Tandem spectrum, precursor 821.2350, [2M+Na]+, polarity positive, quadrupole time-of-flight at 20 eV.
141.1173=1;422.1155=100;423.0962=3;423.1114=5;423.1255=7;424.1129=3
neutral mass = 399.1253
formula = C20H21N3O4S
groups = ester, amide, benzene ring, thiazole
smiles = N(C(=O)c1c(C)noc1C(C)C)c1nc(-c2ccccc2)c(C(=O)OCC)s1
name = ethyl 2-[3-methyl-5-(propan-2-yl)-1,2-oxazole-4-amido]-4-phenyl-1,3-thiazole-5-carboxylate
